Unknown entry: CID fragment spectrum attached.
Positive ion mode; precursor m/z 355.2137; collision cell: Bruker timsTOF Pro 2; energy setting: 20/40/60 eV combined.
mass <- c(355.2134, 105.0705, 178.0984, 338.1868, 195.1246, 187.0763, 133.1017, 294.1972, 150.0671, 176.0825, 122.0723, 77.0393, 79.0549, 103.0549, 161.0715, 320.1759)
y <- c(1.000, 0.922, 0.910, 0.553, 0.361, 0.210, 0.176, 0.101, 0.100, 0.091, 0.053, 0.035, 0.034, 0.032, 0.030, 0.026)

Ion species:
[M+H]+
If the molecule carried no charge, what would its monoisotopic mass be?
354.2056
Any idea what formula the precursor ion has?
C20H27N4O2+
Which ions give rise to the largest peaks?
338.1868 C20H24N3O2+, 195.1246 C9H15N4O+, 178.0984 C9H12N3O+, 133.1017 C10H13+, 105.0705 C8H9+
Can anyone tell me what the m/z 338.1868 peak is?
C20H24N3O2+
What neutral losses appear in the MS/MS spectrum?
H3N (ammonia) to 338.1868
Diagnostic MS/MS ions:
77.0393 = phenyl
Molecular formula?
C20H26N4O2
Ring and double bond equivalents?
10
Groups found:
amide; benzene ring; piperidine; imidazole
SMILES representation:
Cc1ccccc1CC(C)C(=O)N1CCC(c2nc(C(N)=O)c[nH]2)CC1
